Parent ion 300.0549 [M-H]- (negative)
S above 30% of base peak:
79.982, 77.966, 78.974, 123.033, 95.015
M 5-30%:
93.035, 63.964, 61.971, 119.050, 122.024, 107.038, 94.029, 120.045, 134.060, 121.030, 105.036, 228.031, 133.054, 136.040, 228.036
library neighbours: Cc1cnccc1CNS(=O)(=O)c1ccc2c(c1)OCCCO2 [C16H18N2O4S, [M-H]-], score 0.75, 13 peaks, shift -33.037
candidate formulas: C12H15NO6S (+0.6 ppm), C7H16ClN5O4S (+3.4 ppm), C8H14F2N3O5P (-5.8 ppm), C12H16ClN3O2S (-10.0 ppm); 50 CHNOPSFCl formulas within 10 ppm
formula: C12H15NO6S
fragments: 121.030 C7H5O2-, 119.050 C8H7O-, 93.035 C6H5O-, 79.982 H2NO2S-, 78.974 HNO2S-, 77.966 NO2S-, 63.964 O2S-, 61.971 NOS-
smiles: O=C(O)CCNS(=O)(=O)c1ccc2c(c1)OCCCO2
instrument: Bruker timsTOF Pro 2
collision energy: 60 eV
ccs: 159.2
